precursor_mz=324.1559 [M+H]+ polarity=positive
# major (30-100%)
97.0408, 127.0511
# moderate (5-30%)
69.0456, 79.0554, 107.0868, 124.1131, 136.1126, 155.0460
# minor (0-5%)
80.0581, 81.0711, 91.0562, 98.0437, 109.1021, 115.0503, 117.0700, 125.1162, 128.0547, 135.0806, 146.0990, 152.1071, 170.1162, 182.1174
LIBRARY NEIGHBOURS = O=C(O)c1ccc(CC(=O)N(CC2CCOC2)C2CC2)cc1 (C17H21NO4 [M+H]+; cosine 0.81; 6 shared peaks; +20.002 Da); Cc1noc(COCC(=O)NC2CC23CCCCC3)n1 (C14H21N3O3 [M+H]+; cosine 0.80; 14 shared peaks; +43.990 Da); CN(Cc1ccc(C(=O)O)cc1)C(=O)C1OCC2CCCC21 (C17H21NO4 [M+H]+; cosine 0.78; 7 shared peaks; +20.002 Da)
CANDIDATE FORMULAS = C15H21N3O5 (+1.6 ppm), C10H22ClF4N5 (-4.2 ppm), C13H20F3N3O3 (+9.1 ppm); 34 CHNOPSFCl formulas within 10 ppm
FORMULA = C15H21N3O5
FRAGMENTS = 127.0511 C5H7N2O2+, 124.1131 C8H14N+, 97.0408 C4H5N2O+
GROUPS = carboxylic acid, amide, pyrrolidine
NAME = 1-{2-[(3-methyl-1,2,4-oxadiazol-5-yl)methoxy]acetyl}-octahydro-1H-indole-2-carboxylic acid
SMILES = Cc1noc(COCC(=O)N2C(C(=O)O)CC3CCCCC32)n1
INSTRUMENT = Bruker timsTOF Pro 2
COLLISION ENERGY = 40 eV
CCS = 172.9
